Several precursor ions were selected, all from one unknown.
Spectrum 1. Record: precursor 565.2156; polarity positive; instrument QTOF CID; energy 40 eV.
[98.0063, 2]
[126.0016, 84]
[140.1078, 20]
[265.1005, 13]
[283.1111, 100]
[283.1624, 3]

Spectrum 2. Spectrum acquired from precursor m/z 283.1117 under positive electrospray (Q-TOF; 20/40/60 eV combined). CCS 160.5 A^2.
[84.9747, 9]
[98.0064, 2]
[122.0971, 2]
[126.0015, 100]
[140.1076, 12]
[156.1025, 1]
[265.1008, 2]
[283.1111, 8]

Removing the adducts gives 282.1042 from 565.2156 as [2M+H]+, 282.1044 from 283.1117 as [M+H]+.
Formula	C13H18N2O3S
Fragments	from the [2M+H]+ precursor, 283.1111 C13H19N2O3S+; 265.1005 C13H17N2O2S+; 140.1078 C8H14NO+; 126.0016 C5H4NOS+
Smiles	Cc1nscc1C(=O)N1CCCCC1CCC(=O)O
